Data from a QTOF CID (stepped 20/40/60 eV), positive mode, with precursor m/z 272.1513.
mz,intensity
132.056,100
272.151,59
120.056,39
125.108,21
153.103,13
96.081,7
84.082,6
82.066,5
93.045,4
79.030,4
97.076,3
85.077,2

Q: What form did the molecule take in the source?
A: [M+H]+
Q: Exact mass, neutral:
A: 271.1433
Q: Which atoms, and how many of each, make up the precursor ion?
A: C14H18N5O+
Q: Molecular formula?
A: C14H17N5O
Q: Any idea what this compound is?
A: 1-cyclopropyl-4-({imidazo[1,2-a]pyrazin-3-yl}methyl)piperazin-2-one
Q: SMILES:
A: C1C(=O)N(C2CC2)CCN1Cc1cnc2cnccn12
